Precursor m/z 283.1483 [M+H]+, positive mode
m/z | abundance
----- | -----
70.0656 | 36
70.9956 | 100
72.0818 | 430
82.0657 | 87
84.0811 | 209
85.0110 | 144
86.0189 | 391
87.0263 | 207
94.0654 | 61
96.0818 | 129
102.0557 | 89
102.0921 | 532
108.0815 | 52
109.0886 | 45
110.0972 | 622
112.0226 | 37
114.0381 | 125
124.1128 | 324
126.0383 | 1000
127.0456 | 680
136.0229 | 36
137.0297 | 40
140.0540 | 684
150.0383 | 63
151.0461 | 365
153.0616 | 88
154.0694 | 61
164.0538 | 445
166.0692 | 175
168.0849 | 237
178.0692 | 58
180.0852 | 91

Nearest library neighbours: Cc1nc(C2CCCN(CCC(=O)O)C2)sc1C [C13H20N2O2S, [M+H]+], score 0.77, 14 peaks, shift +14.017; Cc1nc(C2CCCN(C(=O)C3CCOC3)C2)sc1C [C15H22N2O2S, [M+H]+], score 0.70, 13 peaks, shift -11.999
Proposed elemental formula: C14H22N2O2S
Moieties: carboxylic acid; tertiary amine; piperidine; thiazole
Give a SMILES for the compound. C1(c2nc(C)c(C)s2)CCCN(C(CC)C(=O)O)C1
MS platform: Bruker timsTOF Pro 2
Which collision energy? 60 eV
CCS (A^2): 161.2
